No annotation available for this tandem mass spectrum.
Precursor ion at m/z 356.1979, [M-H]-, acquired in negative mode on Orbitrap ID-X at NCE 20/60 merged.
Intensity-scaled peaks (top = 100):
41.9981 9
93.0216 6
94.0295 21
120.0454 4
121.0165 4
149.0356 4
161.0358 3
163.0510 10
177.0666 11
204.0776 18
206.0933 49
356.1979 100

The [M-H]- assignment implies a neutral mass of 356.1979 + 1.0073 = 357.2052 Da.
Got 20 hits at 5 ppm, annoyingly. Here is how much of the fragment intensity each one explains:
C20H27N3O3 -0.2 ppm, 100%
C15H28ClN7O +2.2 ppm, 100%
C14H28N7O2P +2.7 ppm, 100%
C17H28FN3O4 -3.4 ppm, 85%
C13H24FN9O2 +4.1 ppm, 100%
Parsimony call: C20H27N3O3 (-0.2 ppm, RDBE 9) beats C15H28ClN7O, which covers the fragments equally but needs more heteroatom kinds.
Peak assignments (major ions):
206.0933 C10H12N3O2-, loss of C10H14O
204.0776 C10H10N3O2-, loss of C10H16O
177.0666 C9H9N2O2-, loss of C11H17NO
163.0510 C8H7N2O2-, loss of C12H19NO
94.0295 C5H4NO-, loss of C15H22N2O2
Fragment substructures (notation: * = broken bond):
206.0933 *N1CCN(C(=O)c2ccc(=O)[nH]c2)CC1
204.0776 *N1CCN(C(=O)c2ccc(=O)[nH]c2)CC1
94.0295 *c1ccc(=O)[nH]c1
Final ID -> O=C(c1ccc(=O)[nH]c1)N1CCN(C(=O)C2CC2C2CCCCC2)CC1 | C20H27N3O3
